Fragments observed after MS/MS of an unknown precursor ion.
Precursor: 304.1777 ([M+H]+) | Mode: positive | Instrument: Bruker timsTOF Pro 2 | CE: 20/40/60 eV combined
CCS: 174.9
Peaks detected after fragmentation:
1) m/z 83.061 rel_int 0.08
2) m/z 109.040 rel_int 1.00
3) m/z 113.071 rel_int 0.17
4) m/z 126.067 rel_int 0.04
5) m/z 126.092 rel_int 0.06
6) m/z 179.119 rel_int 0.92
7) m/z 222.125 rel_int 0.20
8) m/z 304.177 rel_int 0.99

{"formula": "C15H21N5O2", "smiles": "C1(NC(=O)c2ccnn2C)CCC(Cc2nnc(CC)o2)C1"}
